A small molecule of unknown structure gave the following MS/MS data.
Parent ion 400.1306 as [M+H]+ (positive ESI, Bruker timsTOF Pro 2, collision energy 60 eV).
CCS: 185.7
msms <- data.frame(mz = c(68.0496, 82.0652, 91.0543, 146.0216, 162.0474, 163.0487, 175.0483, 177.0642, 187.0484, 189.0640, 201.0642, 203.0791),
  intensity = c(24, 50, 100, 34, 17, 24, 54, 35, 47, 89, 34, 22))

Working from [M+H]+: M = 400.1306 - 1.0073 = 399.1233 Da.
Formula: C18H20F3N3O2S, +1.2 ppm, RDBE 9 (one of 153 candidates at 10 ppm).
Top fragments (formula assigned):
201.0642 C9H8F3N2+, loss of C9H13NO2S
189.0640 C8H8F3N2+, loss of C10H13NO2S
187.0484 C8H6F3N2+, loss of C10H15NO2S
177.0642 C7H8F3N2+, loss of C11H13NO2S
175.0483 C7H6F3N2+, loss of C11H15NO2S
146.0216 C6H3F3N+, loss of C12H18N2O2S
91.0543 C7H7+, loss of C11H14F3N3O2S
82.0652 C5H8N+, loss of C13H13F3N2O2S
68.0496 C4H6N+, loss of C14H15F3N2O2S
Taken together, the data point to Cc1ccc(S(=O)(=O)N2CCCN(c3ccc(C(F)(F)F)cn3)CC2)cc1 (C18H20F3N3O2S).
